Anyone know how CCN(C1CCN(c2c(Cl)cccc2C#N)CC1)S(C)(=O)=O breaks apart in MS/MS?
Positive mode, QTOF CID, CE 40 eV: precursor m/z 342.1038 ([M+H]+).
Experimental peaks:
| m/z | rel. int. |
|---|---|
| 140.027 | 12 |
| 143.073 | 9 |
| 163.006 | 43 |
| 164.018 | 11 |
| 165.022 | 57 |
| 167.073 | 46 |
| 169.076 | 11 |
| 177.029 | 10 |
| 178.032 | 17 |
| 183.092 | 21 |
| 184.100 | 25 |
| 190.037 | 10 |
| 191.038 | 24 |
| 202.042 | 32 |
| 203.040 | 19 |
| 219.069 | 100 |
CCS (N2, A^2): 170.9
